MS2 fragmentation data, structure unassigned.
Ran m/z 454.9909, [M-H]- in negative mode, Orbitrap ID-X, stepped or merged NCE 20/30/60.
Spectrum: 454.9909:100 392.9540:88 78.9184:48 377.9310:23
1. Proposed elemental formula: C17H15BrClFN4O3
2. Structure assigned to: Selumetinib
3. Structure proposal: Cn1cnc2c(F)c(Nc3ccc(Br)cc3Cl)c(C(=O)NOCCO)cc21
